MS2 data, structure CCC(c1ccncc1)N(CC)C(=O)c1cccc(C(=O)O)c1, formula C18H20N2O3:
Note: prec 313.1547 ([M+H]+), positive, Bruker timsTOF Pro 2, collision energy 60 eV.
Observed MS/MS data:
[80.050, 0.52] [C5H6N+]; [93.058, 0.61] [C6H7N+]; [106.066, 1.00] [C7H8N+]; [108.081, 0.23] [C7H10N+]; [118.066, 0.20] [C8H8N+]; [121.029, 0.25] [C7H5O2+]; [135.092, 0.71] [C8H11N2+]; [148.040, 0.33] [C8H6NO2+]
